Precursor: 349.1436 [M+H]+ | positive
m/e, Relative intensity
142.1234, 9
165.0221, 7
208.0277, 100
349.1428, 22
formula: C17H21ClN4O2
precursor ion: C17H22ClN4O2+
groups: urea, pyridine, morpholine, imidazole, aryl chloride
name: N-({6-chloroimidazo[1,2-a]pyridin-2-yl}methyl)-6-oxa-9-azaspiro[4.5]decane-9-carboxamide
smiles: O=C(NCc1cn2cc(Cl)ccc2n1)N1CCOC2(CCCC2)C1
instrument: Bruker timsTOF Pro 2
collision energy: 20 eV
ccs: 186.9
